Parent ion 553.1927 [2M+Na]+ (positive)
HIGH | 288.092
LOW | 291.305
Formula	C13H13F2N3O
Fragments	288.092 C13H13F2N3NaO+
Instrument	Bruker timsTOF Pro 2
Collision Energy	20 eV
Ccs	219.0
